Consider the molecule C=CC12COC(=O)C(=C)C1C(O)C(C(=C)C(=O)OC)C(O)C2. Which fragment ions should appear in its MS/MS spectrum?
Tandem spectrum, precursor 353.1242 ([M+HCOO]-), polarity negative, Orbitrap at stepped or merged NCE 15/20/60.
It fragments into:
44.9978 <100>
85.0292 <3>
191.0557 <22>
